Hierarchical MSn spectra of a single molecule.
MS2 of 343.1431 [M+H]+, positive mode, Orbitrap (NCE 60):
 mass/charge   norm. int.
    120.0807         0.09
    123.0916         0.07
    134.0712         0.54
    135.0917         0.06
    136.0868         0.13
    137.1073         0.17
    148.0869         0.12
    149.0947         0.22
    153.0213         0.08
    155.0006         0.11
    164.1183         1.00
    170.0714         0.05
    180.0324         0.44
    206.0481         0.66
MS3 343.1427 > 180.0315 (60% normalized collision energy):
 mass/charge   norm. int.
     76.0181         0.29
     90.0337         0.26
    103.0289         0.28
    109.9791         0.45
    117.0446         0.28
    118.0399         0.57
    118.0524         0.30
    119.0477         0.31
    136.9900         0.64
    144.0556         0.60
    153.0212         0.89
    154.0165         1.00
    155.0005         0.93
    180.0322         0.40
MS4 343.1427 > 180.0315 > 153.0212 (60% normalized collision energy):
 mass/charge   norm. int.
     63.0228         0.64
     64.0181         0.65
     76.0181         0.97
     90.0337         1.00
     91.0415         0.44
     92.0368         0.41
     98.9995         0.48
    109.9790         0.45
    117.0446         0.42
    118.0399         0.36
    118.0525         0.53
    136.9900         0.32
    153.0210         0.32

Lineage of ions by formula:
C17H20ClN6+ -(C9H13N3)-> C8H7ClN3+ -(CHN)-> C7H6ClN2+
- Based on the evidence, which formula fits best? C17H19ClN6
- Candidate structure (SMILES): CCc1c(C)ncnc1N1CCN(c2ncc(C#N)cc2Cl)CC1
- Compound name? 5-Chloro-6-[4-(5-ethyl-6-methylpyrimidin-4-yl)piperazin-1-yl]pyridine-3-carbonitrile
